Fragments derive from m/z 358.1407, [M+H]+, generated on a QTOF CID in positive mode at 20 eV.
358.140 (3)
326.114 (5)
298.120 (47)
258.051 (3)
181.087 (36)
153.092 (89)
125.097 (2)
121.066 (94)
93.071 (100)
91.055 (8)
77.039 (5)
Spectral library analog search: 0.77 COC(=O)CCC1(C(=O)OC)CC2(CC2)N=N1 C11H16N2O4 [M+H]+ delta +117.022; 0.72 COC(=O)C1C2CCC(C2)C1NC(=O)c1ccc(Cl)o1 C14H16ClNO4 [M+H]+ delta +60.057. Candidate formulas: C15H20FN3O6 (-0.5 ppm), C18H19N3O5 (+2.7 ppm), C10H24ClN7O3S (-4.4 ppm); 71 CHNOPSFCl formulas within 10 ppm. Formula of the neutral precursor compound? C18H19N3O5. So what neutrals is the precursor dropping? CH4O (methanol) to 326.114. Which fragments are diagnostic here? 77.039 = phenyl. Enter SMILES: COC(=O)C1(C(=O)Nc2cccc(-c3noc(=O)[nH]3)c2)CC2(CCC2)C1.
